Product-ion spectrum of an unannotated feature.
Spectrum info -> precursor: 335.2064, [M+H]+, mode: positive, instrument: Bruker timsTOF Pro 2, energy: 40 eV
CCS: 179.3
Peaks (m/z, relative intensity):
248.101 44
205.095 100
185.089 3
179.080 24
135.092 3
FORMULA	C15H25F3N4O
SMILES	CCC(C)(C)NC(=O)NC(C)c1c(C)nn(CC(F)(F)F)c1C
